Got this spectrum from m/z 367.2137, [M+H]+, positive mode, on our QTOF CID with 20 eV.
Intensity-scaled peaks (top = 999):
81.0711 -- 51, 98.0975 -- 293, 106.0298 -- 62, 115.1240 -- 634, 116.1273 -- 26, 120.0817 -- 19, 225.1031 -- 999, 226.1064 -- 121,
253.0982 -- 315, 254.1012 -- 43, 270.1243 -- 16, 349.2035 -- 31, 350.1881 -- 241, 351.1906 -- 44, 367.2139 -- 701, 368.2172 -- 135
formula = C21H26N4O2
fragments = 350.1881 C21H24N3O2+; 253.0982 C15H13N2O2+; 225.1031 C14H13N2O+; 115.1240 C6H15N2+; 98.0975 C6H12N+
groups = amide; primary amine; benzene ring; pyridine
smiles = NC1CCC(NC(=O)C(Cc2ccccc2)NC(=O)c2cccnc2)CC1
